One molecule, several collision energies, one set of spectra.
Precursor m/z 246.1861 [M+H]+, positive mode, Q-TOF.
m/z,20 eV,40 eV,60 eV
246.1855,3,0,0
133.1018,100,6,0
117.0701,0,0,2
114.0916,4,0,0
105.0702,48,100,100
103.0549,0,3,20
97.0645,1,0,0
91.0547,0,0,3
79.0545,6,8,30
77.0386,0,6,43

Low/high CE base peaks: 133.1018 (C10H13+) / 105.0702 (C8H9+).
Question: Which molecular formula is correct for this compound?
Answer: C16H23NO
Question: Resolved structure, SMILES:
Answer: CCC(NC1C=CC(CO)C1)c1ccc(C)cc1
